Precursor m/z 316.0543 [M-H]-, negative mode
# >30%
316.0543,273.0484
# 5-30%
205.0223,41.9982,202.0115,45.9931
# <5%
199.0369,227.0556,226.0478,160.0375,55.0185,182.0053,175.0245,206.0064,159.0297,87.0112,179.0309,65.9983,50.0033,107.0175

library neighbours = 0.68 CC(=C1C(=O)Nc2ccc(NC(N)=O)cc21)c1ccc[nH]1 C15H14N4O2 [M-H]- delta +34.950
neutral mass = 317.0623
formula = C12H10F3N3O4
neutral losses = CHNO (isocyanic acid) to 273.0484
diagnostic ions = 41.9982 = cyanate
class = Azolidines / Imidazolidines
smiles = CC1(C)NC(=O)N(c2ccc([N+](=O)[O-])c(C(F)(F)F)c2)C1=O
name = nilutamide
instrument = Orbitrap ID-X, MSn scans merged into one pseudo-MS2
collision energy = stepped or merged NCE 20/40/45/60
